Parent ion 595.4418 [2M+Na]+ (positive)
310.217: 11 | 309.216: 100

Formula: C15H30N2O3
Precursor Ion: C30H60N4NaO6+
Fragments: 309.216 C15H30N2NaO3+
Rdbe: 2
Instrument: Bruker timsTOF Pro 2
Collision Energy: stepped 20/40/60 eV
Ccs: 278.0
